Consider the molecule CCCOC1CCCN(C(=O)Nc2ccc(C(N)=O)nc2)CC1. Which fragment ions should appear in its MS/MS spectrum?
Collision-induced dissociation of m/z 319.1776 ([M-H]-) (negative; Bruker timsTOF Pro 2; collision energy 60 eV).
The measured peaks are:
91.030 118
93.046 616
94.066 26
115.031 28
118.042 25
119.025 999
121.041 37
136.052 619
143.049 189
144.021 60
